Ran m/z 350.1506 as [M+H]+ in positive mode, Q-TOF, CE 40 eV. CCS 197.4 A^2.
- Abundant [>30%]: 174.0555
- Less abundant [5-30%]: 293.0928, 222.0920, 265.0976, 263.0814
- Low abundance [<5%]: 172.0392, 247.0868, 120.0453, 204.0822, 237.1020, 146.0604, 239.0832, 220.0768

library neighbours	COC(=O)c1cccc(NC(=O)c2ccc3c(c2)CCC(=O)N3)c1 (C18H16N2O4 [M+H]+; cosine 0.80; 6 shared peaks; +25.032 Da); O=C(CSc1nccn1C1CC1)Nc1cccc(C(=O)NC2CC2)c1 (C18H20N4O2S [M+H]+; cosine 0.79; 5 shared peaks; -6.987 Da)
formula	C20H19N3O3
precursor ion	C20H20N3O3+
smiles	O=C1CCc2cc(C(=O)Nc3cccc(C(=O)NC4CC4)c3)ccc2N1
